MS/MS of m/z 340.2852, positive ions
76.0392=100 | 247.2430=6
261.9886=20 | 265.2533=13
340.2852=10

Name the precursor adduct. [M+H]+
Elemental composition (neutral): C20H37NO3
Product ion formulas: 265.2533 C18H33O+, 247.2430 C18H31+, 76.0392 C2H6NO2+
Note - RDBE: 3
Biosynthetic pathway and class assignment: Fatty acids > Fatty amides
SMILES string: CCCCCCCCC=CCCCCCCCC(=O)NCC(=O)O
Name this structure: N-oleoylglycine
What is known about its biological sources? Homo sapiens
MS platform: Orbitrap ID-X
Which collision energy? NCE 15%
